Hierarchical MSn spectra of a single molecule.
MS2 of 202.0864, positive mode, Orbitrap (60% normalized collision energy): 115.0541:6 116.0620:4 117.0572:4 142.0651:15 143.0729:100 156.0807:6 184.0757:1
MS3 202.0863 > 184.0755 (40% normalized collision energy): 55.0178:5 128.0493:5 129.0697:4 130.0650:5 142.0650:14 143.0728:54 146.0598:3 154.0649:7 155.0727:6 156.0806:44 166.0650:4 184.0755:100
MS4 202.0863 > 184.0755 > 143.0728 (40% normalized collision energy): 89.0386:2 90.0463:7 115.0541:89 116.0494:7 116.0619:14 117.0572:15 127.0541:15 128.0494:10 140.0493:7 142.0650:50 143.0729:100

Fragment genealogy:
C12H12NO2+ -(H2O)-> C12H10NO+ -(C2HO)-> C10H9N+
1. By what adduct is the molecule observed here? [M+H]+
2. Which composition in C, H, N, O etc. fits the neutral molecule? C12H11NO2
3. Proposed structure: O=C(O)CCc1cnc2ccccc2c1
4. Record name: 3-(QUINOLIN-3-YL)PROPANOIC ACID
